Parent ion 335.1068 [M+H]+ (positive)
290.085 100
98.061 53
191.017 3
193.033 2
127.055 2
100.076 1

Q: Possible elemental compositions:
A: C13H19FN2O5S (-1.0 ppm), C16H18N2O4S (+2.4 ppm), C14H20F2N2OS2 (+3.0 ppm), C16H19ClN4S (-7.1 ppm); 89 CHNOPSFCl formulas within 10 ppm
Q: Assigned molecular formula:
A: C16H18N2O4S
Q: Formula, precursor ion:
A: C16H19N2O4S+
Q: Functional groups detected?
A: amide; sulfonamide; benzene ring; morpholine
Q: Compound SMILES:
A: CC1OCCN(S(=O)(=O)c2ccc3ccccc3c2)C1C(N)=O
Q: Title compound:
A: (2R,3S)-2-methyl-4-(naphthalene-2-sulfonyl)morpholine-3-carboxamide
Q: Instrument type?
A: Bruker timsTOF Pro 2
Q: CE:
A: 20 eV
Q: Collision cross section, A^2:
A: 172.5
